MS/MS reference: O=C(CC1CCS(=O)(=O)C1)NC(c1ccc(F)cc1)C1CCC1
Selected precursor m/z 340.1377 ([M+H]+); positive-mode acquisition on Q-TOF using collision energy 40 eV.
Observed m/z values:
tall, over 30%	109.045
medium, 5 to 30%	163.092	133.033
CCS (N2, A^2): 180.5
